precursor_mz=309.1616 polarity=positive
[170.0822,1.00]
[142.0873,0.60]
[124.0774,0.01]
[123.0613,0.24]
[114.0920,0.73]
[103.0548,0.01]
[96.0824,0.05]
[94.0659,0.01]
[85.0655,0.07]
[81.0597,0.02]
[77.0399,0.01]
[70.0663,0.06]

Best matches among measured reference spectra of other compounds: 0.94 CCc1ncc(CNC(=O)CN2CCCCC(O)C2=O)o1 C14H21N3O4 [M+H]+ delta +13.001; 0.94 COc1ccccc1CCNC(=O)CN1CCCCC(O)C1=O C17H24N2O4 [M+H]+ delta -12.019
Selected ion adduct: [M+H]+
Mass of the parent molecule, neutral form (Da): 308.1536
Candidate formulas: C17H25O3P (+0.6 ppm), C16H21FN2O3 (+2.3 ppm), C14H23F3N2S (+3.0 ppm); 26 CHNOPSFCl formulas within 10 ppm
Provide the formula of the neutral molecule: C16H21FN2O3
What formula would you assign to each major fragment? 170.0822 C8H12NO3+; 142.0873 C7H12NO2+; 123.0613 C8H8F+; 114.0920 C6H12NO+; 85.0655 C5H9O+
Unsaturation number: 7
Q: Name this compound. N-[(4-fluoro-3-methylphenyl)methyl]-2-(3-hydroxy-2-oxoazepan-1-yl)acetamide
Resolved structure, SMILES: Cc1cc(CNC(=O)CN2CCCCC(O)C2=O)ccc1F
Instrument: Bruker timsTOF Pro 2
Energy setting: stepped 20/40/60 eV
Collision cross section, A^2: 244.6
